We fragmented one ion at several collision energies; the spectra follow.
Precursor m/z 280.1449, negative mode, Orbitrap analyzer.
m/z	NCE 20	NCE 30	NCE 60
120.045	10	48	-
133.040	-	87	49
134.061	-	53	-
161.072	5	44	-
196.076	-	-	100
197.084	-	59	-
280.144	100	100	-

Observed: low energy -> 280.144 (C17H18N3O-) base peak; high energy -> 196.076 (C13H10NO-) base peak.
Q: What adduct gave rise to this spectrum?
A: [M-H]-
Q: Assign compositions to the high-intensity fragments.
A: 197.084 C13H11NO-, 196.076 C13H10NO-, 161.072 C9H9N2O-, 120.045 C7H6NO-
Q: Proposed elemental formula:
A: C17H19N3O
Q: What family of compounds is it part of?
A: Organic nitrogen compounds > Organonitrogen compounds > Amines
Q: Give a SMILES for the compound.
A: Cc1ccc(N(CC2=NCCN2)c2cccc(O)c2)cc1
Q: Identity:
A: phentolamine
